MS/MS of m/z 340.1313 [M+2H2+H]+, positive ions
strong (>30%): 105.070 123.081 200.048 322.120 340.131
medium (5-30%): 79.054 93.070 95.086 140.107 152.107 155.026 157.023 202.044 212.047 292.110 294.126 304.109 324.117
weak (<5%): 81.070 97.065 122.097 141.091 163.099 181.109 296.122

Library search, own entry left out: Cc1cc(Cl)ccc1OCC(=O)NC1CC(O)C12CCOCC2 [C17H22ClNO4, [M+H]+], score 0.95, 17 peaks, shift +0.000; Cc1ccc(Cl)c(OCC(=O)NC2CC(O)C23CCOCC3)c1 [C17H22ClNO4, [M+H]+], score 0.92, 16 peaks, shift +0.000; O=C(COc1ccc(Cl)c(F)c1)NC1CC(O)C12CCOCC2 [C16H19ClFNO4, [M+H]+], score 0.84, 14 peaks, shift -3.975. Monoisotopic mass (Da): 335.0924. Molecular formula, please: C17H18ClNO4. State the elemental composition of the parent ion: C17H23ClNO4+. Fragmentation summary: 292.110 C16H19ClNO2+, 200.048 C9H11ClNO2+, 155.026 C8H8ClO+, 152.107 C9H14NO+, 123.081 C8H11O+, 105.070 C8H9+, 95.086 C7H11+, 93.070 C7H9+. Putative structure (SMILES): C1C2C=CC1C(C(=O)NC(C(=O)O)c1ccc(OC)c(Cl)c1)C2. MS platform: Bruker timsTOF Pro 2. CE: 20 eV. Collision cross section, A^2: 181.2.
